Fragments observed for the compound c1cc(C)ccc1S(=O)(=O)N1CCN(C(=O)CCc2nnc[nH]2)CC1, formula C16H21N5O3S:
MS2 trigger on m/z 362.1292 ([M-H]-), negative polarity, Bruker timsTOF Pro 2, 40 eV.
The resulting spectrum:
94.041 (0.15)
122.036 (0.73)
155.018 (0.33)
165.079 (0.09)
170.028 (0.53)
239.085 (1.00)
Ion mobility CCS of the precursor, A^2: 189.5
